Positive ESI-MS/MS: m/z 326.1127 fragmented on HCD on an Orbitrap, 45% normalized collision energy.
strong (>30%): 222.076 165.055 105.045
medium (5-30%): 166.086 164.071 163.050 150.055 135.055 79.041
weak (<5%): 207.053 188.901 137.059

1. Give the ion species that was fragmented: [M+H]+
2. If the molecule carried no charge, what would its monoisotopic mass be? 325.1063
3. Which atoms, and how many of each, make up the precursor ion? C17H16N3O4+
4. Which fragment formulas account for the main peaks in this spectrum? 165.055 C9H9O3+, 164.071 C9H10NO2+, 150.055 C8H8NO2+, 137.059 C8H9O2+, 79.041 C5H5N+
5. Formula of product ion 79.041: C5H5N+
6. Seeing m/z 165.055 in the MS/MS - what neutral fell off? C8H7N3O
7. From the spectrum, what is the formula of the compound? C17H15N3O4
8. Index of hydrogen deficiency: 12
9. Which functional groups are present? amide, methoxy, benzene ring, pyridine
10. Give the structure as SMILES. COc1ccc(C(=O)Nc2cc(-c3cccnc3)no2)c(OC)c1
11. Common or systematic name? 2,4-DIMETHOXY-N-[3-(PYRIDIN-3-YL)-1,2-OXAZOL-5-YL]BENZAMIDE
